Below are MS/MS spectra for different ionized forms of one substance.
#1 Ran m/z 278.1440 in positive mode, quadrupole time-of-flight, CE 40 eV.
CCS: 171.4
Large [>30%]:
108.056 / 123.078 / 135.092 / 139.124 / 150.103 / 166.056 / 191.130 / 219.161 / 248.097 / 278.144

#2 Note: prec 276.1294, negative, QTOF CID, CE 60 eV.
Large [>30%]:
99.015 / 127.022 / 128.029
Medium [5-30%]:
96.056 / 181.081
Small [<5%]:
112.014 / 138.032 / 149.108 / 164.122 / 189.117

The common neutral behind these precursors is 277.1367 from 278.1440 as [M+H]+, 277.1367 from 276.1294 as [M-H]-.
1. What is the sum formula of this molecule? C13H19N5S
2. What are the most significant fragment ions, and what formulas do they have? from the [M-H]- precursor, 181.081 C9H13N2S-, 149.108 C9H13N2-, 128.029 C4H6N3S-, 127.022 C4H5N3S-, 96.056 C4H6N3-
3. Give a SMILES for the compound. CCc1nnc(Sc2cc(C)nc(C(C)(C)C)n2)[nH]1
